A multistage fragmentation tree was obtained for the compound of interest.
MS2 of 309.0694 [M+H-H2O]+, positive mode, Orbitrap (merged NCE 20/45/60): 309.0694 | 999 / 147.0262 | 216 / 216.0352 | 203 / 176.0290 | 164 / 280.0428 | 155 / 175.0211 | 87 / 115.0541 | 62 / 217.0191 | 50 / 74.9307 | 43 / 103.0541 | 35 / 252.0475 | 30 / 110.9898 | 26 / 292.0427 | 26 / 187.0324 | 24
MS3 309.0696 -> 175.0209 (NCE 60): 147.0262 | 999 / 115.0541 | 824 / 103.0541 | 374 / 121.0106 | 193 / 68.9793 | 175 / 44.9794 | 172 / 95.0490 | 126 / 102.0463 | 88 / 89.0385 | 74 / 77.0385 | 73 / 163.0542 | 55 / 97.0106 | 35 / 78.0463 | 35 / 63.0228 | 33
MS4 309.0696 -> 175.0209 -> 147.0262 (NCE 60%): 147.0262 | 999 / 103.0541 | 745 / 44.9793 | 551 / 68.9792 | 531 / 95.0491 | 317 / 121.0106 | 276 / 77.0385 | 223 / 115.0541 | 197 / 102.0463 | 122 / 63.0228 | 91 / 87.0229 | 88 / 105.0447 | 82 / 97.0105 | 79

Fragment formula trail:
C17H13N2O2S+ -(C7H6N2O)-> C10H7OS+ -(CO)-> C9H7S+
formula	C17H14N2O3S
smiles	OC(CNc1nc2ccccc2o1)c1ccc(-c2ccco2)s1
